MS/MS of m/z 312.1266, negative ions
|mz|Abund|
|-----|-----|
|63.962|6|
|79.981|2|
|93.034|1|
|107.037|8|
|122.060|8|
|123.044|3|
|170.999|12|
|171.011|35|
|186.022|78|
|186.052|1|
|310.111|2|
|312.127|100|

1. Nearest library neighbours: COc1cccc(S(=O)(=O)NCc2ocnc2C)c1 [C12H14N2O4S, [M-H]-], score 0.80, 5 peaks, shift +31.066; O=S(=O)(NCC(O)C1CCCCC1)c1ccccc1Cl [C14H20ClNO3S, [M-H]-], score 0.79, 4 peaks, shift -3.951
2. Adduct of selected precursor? [M-H]-
3. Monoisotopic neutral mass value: 313.1348
4. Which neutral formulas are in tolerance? C10H24ClN5O2S (-0.2 ppm), C15H23NO4S (-2.9 ppm), C19H15N5 (+3.6 ppm), C15H20FNO5 (+4.2 ppm); 16 CHNOPSFCl formulas within 5 ppm
5. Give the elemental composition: C15H23NO4S
6. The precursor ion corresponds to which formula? C15H22NO4S-
7. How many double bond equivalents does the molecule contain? 5
8. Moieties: alcohol, methoxy, sulfonamide, benzene ring
9. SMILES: COc1cccc(S(=O)(=O)NCC(O)C2CCCCC2)c1
10. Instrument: Orbitrap ID-X
11. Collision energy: NCE 20/45/60 merged
